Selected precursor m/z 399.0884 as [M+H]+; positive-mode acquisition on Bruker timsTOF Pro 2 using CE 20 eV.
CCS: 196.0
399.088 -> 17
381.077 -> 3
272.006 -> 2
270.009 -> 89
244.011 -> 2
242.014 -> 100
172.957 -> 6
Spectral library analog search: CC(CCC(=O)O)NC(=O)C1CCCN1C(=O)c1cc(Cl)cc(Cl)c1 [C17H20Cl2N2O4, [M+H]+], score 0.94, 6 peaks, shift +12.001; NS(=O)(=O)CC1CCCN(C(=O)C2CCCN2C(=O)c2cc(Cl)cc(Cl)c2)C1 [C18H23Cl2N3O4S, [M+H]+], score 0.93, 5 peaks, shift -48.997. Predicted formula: C18H20Cl2N2O4. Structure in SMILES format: O=C(O)C1CCC(NC(=O)C2CCCN2C(=O)c2cc(Cl)cc(Cl)c2)C1. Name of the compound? (1R,3S)-3-[1-(3,5-dichlorobenzoyl)pyrrolidine-2-amido]cyclopentane-1-carboxylic acid.
